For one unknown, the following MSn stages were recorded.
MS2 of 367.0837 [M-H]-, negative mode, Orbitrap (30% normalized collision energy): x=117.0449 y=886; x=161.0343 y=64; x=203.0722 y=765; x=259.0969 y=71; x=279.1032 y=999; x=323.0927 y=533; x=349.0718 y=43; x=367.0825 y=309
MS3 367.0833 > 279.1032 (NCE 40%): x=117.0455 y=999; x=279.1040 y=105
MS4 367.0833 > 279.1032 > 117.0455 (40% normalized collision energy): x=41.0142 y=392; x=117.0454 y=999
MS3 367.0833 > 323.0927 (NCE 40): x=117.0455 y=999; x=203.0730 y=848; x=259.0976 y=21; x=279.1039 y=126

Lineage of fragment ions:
C18H12FN4O4- -(C2O4)-> C16H12FN4-
C18H12FN4O4- -(CO2)-> C17H12FN4O2-
formula: C18H13FN4O4
smiles: O=C(O)c1ccc(Nc2nc(Nc3cccc(C(=O)O)c3)ncc2F)cc1
